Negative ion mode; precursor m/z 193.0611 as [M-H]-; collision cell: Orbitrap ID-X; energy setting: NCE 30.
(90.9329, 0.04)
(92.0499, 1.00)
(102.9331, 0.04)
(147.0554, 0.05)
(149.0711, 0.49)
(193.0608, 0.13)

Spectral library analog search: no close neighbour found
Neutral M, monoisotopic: 194.0691
Possible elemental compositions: C7H12F2N2S (-2.8 ppm), C9H10N2O3 (-3.9 ppm)
What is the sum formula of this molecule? C9H10N2O3
Peak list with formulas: 149.0711 C8H9N2O-; 147.0554 C8H7N2O-; 92.0499 C6H6N-
NP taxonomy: Amino acids and Peptides / Small peptides
Annotation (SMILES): Nc1ccc(C(=O)NCC(=O)O)cc1
Molecule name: 4-Aminohippuric acid
Taxonomic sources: Daphnia magna
